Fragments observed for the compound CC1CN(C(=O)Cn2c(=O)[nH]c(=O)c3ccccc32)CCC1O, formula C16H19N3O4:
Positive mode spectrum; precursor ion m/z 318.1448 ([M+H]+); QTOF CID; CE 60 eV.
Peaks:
132.0454,100.0% 77.0396,12.7% 105.0345,12.5% 104.0505,7.8% 98.0977,7.3% 116.1078,2.4%
